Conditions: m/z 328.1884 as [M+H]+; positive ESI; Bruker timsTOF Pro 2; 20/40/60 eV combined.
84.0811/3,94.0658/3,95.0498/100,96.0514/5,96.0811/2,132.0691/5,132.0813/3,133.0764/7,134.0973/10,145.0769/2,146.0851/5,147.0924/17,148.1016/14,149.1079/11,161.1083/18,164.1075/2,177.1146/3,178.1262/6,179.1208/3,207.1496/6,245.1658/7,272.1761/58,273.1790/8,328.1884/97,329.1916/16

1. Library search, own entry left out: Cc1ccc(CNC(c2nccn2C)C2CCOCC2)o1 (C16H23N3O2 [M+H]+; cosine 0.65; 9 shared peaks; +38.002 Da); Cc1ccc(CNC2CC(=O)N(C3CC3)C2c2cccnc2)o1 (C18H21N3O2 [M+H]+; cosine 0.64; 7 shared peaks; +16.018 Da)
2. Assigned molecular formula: C16H21N7O
3. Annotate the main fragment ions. 161.1083 C10H13N2+; 149.1079 C9H13N2+; 148.1016 C9H12N2+; 147.0924 C9H11N2+; 95.0498 C6H7O+
4. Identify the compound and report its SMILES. CC1(CNC(=O)C2=CCCC2)CCN(c2ccc3nnnn3n2)C1
